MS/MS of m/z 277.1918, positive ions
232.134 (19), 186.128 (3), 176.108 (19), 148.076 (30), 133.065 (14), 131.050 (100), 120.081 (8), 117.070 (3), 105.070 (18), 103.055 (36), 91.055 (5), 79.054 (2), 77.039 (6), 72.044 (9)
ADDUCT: [M+H]+
FORMULA: C16H24N2O2
FRAGMENTS: 232.134 C14H18NO2+; 176.108 C11H14NO+; 148.076 C9H10NO+; 133.065 C9H9O+; 131.050 C9H7O+; 105.070 C8H9+; 103.055 C8H7+; 72.044 C3H6NO+
NEUTRAL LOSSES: C2H7N (dimethylamine or ethylamine) to 232.134
DIAGNOSTIC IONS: 91.055 = benzyl/tropylium; 77.039 = phenyl
SMILES: CCC(C)C(=O)NCCc1cccc(C(=O)N(C)C)c1
INSTRUMENT: Bruker timsTOF Pro 2
COLLISION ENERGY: 40 eV
CCS: 163.3
